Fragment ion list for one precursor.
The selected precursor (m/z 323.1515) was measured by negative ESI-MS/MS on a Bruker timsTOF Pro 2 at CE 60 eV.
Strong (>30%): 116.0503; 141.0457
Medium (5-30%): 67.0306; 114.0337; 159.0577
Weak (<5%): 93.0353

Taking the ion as [M-H]-, the neutral mass is 323.1515 + 1.0073 = 324.1588 Da.
Taking C18H20N4O2 from the 33 candidates at 10 ppm (+0.5 ppm error, RDBE 11).
MS2 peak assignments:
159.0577 C9H7N2O-, loss of C9H12N2O
141.0457 C9H5N2-, loss of C9H14N2O2
116.0503 C8H6N-, loss of C10H13N3O2
114.0337 C8H4N-, loss of C10H15N3O2
67.0306 C3H3N2-, loss of C15H16N2O2
Each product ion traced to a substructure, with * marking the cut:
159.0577 *NC(=O)c1cccc2cc[nH]c12
116.0503 *c1cccc2cc[nH]c12
114.0337 *c1cccc2cc[nH]c12
67.0306 *n1cccn1
Here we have rac-N-[(1R,2R)-2-hydroxy-4-[(1H-pyrazol-1-yl)methyl]cyclopentyl]-1H-indole-7-carboxamide, C18H20N4O2, whose SMILES is O=C(NC1CC(Cn2cccn2)CC1O)c1cccc2cc[nH]c12.
